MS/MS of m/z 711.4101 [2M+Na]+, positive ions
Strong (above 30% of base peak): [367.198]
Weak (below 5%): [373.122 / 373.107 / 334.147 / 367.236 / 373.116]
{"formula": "C20H28N2O3", "precursor_ion": "C40H56N4NaO6+", "instrument": "Bruker timsTOF Pro 2", "collision_energy": "20 eV", "ccs": "273.5"}
